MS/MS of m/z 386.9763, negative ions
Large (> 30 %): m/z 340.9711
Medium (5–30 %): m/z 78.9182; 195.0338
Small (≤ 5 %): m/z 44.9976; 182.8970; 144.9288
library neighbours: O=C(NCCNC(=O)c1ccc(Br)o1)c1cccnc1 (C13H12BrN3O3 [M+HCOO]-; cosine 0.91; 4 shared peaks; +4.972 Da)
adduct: [M+HCOO]-
formula: C11H11BrN4O2S
fragments: 340.9711 C11H10BrN4O2S-; 195.0338 C7H7N4OS-; 78.9182 Br-
neutral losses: CH2O2 (formic acid from the adduct) to 340.9711
diagnostic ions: 78.9182 = bromide
smiles: Cc1nnc(N2CC(NC(=O)c3ccc(Br)o3)C2)s1
instrument: Orbitrap ID-X
collision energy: 15% (normalized)
